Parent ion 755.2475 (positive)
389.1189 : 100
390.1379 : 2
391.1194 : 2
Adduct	[2M+Na]+
Formula	C14H26N2O5S2
Instrument	Bruker timsTOF Pro 2
Collision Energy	40 eV
Ccs	262.2
